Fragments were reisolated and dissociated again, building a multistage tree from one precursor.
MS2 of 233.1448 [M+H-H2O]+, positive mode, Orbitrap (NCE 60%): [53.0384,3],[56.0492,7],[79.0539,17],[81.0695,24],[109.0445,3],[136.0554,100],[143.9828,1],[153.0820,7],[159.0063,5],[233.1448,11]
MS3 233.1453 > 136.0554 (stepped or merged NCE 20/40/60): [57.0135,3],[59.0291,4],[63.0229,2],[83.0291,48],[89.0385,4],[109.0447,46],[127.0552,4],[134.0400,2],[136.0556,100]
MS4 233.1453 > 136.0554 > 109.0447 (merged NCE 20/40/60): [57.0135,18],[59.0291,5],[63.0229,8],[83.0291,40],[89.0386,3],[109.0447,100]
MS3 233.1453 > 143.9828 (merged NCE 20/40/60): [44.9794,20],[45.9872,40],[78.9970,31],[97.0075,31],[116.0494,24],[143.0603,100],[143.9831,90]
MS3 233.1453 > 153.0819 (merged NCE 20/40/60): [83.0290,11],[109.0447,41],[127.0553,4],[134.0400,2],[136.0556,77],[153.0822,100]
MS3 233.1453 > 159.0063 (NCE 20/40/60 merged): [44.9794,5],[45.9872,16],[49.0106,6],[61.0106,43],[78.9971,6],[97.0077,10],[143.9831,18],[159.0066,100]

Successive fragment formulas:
C14H18FN2+ -(C6H11N)-> C8H7FN+ -(CHN)-> C7H6F+
Neutral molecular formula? C14H19FN2O. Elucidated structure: Cc1cc(F)cc(C(=O)NC2CCCC2CN)c1.
